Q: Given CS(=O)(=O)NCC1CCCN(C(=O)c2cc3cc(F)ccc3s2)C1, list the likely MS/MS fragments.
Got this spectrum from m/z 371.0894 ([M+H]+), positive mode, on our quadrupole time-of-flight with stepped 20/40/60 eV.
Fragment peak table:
MAJOR, 30-100% | 178.997 371.090
MODERATE, 5-30% | 151.002 107.030 180.994
MINOR, 0-5% | 219.081
Collision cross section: 182.6
